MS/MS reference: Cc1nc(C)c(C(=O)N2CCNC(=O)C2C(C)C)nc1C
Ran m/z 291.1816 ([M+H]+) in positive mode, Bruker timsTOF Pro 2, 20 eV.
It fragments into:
mz_values = [121.0763, 144.1022, 149.0713, 191.1294, 192.1135, 245.1765, 263.1871, 291.1819];
intensity_values = [31, 5, 15, 3, 100, 5, 83, 29];
